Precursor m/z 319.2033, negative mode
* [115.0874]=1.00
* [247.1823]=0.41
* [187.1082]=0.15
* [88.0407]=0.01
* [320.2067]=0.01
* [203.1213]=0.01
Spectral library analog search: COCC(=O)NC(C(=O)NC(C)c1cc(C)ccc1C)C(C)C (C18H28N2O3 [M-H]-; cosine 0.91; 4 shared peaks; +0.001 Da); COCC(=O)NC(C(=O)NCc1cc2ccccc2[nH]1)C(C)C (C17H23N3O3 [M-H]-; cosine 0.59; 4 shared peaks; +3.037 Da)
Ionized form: [M-H]-
Formulas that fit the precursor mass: C11H28N8OS (-0.3 ppm), C15H29FN2O4 (-1.7 ppm), C18H28N2O3 (+1.8 ppm); 15 CHNOPSFCl formulas within 10 ppm
Proposed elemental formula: C18H28N2O3
In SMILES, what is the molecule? COCC(=O)NC(C(=O)NC(C)c1cccc(C)c1C)C(C)C
MS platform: Bruker timsTOF Pro 2
Collision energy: 40 eV
CCS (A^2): 181.3
